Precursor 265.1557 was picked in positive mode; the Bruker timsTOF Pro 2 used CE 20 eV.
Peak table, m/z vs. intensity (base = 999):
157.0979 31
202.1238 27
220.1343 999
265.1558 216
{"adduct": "[M+H]+", "candidate_formulas": "C11H21FN2O4 (-0.4 ppm), C7H20N8OS (+1.3 ppm), C14H20N2O3 (+3.9 ppm), C11H24N2O3S (-8.9 ppm), C7H17FN8O2 (+9.7 ppm); 13 CHNOPSFCl formulas within 10 ppm", "formula": "C14H20N2O3", "fragments": "220.1343 C13H18NO2+, 157.0979 C7H13N2O2+", "neutral_losses": "CH3NO (formamide (or NH3 + CO)) to 220.1343", "groups": "amide, alcohol, tertiary amine, benzene ring, pyrrolidine", "smiles": "C1C(O)CC(C(N)=O)N1CCOc1ccc(C)cc1"}
